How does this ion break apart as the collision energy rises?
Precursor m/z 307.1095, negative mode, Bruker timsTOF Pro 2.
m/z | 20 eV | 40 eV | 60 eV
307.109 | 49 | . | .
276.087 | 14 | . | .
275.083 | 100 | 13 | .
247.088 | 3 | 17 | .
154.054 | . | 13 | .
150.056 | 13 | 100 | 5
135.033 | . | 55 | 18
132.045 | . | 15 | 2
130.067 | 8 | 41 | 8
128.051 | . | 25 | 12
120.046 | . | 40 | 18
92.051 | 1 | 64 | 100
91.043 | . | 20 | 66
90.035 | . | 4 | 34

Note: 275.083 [C17H11N2O2-] is the top peak at low CE, replaced by 92.051 [C6H6N-] once the energy is high.
Q: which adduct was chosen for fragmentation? [M-H]-. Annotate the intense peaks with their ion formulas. 275.083 C17H11N2O2-, 247.088 C16H11N2O-, 154.054 C10H6N2-, 150.056 C8H8NO2-, 135.033 C7H5NO2-, 132.045 C8H6NO-, 130.067 C9H8N-, 128.051 C9H6N-. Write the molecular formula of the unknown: C18H16N2O3. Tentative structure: COC(=O)c1ccccc1NC(=O)Cc1c[nH]c2ccccc12.
